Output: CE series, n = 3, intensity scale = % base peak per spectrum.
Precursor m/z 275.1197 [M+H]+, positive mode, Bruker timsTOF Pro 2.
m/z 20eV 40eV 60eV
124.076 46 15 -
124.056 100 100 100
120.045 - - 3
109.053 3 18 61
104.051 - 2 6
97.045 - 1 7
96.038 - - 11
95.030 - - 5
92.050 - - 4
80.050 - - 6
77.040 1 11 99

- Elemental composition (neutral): C15H15FN2O2
- Translate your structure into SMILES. COc1ccccc1NC(=O)CNc1ccccc1F
- Compound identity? 2-[(2-fluorophenyl)amino]-N-(2-methoxyphenyl)acetamide
